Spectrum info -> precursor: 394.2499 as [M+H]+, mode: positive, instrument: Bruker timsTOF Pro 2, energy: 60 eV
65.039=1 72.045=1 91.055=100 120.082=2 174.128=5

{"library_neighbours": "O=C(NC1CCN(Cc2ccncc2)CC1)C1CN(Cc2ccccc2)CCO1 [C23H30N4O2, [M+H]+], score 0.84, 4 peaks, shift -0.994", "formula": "C24H31N3O2", "fragments": "174.128 C12H16N+; 91.055 C7H7+", "smiles": "c1cccc(CN2CCC(N(C)C(=O)CCNC(=O)Cc3ccccc3)CC2)c1"}
